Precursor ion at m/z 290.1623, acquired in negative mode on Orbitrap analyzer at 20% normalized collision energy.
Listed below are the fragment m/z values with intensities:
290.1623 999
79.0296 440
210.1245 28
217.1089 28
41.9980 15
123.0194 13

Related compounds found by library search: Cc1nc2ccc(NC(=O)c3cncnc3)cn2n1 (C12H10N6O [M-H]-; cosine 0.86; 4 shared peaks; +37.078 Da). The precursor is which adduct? [M-H]-. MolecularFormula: C14H21N5O2. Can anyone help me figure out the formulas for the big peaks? 79.0296 C4H3N2-. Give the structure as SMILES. CN(C)C(=O)CN1CCC(NC(=O)c2ccnnc2)CC1.
